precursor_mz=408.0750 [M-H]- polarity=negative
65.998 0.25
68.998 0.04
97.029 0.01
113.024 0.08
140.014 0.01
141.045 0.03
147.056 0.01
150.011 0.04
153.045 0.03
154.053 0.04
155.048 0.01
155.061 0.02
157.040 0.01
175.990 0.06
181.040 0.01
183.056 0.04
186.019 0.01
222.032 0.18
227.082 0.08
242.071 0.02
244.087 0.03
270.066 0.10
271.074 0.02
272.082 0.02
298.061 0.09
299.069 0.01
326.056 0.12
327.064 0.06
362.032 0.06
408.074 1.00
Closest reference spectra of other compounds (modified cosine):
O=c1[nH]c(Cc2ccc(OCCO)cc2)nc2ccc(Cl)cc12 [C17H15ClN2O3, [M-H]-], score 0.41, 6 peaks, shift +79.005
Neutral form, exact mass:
409.0829
What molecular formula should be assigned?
C21H16ClN3O4
Q: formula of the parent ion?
C21H15ClN3O4-
Peak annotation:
362.032 C19H9ClN3O3-, 326.056 C19H8N3O3-, 270.066 C17H8N3O-, 227.082 C13H11N2O2-, 222.032 C11H9ClNO2-
Which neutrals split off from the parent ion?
C2H6O (ethanol) to 362.032
What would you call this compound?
Cdc7-IN-1
Molecular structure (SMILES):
CCOC(=O)c1c(Nc2ccccc2Cl)oc(C=C2C=Nc3ncccc32)c1O
Instrument:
Orbitrap ID-X
Collision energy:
NCE 20/45/60 merged
